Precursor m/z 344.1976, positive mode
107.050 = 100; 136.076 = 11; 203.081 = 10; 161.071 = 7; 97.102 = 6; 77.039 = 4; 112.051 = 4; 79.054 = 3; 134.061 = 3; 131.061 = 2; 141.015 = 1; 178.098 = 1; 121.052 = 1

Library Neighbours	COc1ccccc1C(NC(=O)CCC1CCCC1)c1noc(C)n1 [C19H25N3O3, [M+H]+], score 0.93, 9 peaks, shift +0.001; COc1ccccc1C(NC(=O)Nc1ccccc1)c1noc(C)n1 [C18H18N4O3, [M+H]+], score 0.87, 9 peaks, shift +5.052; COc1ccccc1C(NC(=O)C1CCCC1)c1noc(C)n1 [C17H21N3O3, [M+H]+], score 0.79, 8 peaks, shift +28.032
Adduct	[M+H]+
Neutral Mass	343.1896
Candidate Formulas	C19H25N3O3 (+2.1 ppm), C13H26N7O2P (+5.1 ppm), C17H24F3N3O (+9.3 ppm), C9H29N9OS2 (-9.7 ppm), C15H21N9O (+10.0 ppm); 40 CHNOPSFCl formulas within 10 ppm
Formula	C19H25N3O3
Precursor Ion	C19H26N3O3+
Fragments	203.081 C11H11N2O2+, 161.071 C9H9N2O+, 136.076 C8H10NO+, 112.051 C4H6N3O+, 107.050 C7H7O+, 97.102 C7H13+, 79.054 C6H7+, 77.039 C6H5+
Diagnostic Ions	77.039 = phenyl
Groups	amide, methoxy, benzene ring
Smiles	C1CCCCC1CC(=O)NC(c1noc(C)n1)c1ccccc1OC
Name	2-cyclohexyl-N-[(2-methoxyphenyl)(5-methyl-1,2,4-oxadiazol-3-yl)methyl]acetamide
Instrument	Bruker timsTOF Pro 2
Collision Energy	40 eV
Ccs	184.0
